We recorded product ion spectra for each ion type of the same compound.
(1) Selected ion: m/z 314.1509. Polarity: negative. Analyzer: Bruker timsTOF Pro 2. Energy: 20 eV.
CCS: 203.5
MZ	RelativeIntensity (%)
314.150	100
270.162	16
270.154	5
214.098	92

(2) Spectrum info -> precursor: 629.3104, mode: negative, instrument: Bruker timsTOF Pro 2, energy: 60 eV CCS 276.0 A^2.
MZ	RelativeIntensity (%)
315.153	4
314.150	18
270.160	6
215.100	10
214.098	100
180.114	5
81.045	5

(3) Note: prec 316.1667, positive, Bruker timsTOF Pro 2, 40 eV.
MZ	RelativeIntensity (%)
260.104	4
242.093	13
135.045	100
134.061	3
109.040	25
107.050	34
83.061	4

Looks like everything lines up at 315.1582 from 314.1509 as [M-H]-, 315.1588 from 629.3104 as [2M-H]-, 315.1594 from 316.1667 as [M+H]+ neutral.
1. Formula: C17H21N3O3
2. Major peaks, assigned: from the [M-H]- precursor, 270.162 C16H20N3O-; 214.098 C12H12N3O-
3. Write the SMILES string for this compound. Cc1nn(C(C)(C)C)cc1C(=O)NCc1ccc(C(=O)O)cc1
